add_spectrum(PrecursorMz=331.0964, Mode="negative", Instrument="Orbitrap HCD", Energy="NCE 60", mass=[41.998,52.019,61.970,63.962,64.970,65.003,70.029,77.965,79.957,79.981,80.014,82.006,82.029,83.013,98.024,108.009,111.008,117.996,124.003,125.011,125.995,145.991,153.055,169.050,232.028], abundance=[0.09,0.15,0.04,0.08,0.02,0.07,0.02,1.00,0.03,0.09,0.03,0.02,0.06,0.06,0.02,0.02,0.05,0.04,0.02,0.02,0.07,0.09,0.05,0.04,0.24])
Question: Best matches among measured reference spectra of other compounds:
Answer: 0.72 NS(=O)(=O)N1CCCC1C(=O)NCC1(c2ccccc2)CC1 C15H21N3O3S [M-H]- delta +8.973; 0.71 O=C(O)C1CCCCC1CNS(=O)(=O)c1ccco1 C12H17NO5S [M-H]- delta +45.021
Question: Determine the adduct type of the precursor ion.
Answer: [M-H]-
Question: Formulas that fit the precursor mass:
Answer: C22H17FS (+0.5 ppm), C8H21ClN6O4S (+1.0 ppm), C13H20N2O6S (-1.6 ppm); 39 CHNOPSFCl formulas within 5 ppm
Question: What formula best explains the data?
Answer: C13H20N2O6S
Question: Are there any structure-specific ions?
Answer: 41.998 = cyanate
Question: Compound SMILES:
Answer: CCCCNC(=O)NS(=O)(=O)c1ccc(C(=O)OC(C)C)o1
